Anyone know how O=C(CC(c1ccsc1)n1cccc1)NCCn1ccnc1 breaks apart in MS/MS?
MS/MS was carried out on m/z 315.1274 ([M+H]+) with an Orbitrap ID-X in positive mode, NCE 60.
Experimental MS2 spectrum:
* 69.0447 -- 57
* 118.0651 -- 23
* 135.0263 -- 57
* 136.0215 -- 42
* 137.0055 -- 86
* 162.0371 -- 999
* 180.0477 -- 97
